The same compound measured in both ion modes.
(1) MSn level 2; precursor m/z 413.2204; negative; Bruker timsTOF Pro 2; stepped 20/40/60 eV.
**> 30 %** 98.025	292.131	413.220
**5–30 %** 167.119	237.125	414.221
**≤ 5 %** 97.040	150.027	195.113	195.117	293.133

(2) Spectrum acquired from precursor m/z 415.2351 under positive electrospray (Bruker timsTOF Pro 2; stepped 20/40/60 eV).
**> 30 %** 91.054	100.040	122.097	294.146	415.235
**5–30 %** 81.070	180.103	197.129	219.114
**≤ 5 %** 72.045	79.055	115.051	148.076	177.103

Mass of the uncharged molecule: 414.2277 from 413.2204 as [M-H]-; 414.2278 from 415.2351 as [M+H]+.
formula: C22H30N4O4
fragments: from the [M+H]+ precursor, 294.146 C14H20N3O4+; 219.114 C12H15N2O2+; 122.097 C8H12N+; 100.040 C4H6NO2+; 91.054 C7H7+
smiles: CN(Cc1ccccc1)C(=O)NCCC(=O)NC1CCC(N2C(=O)CCC2=O)CC1
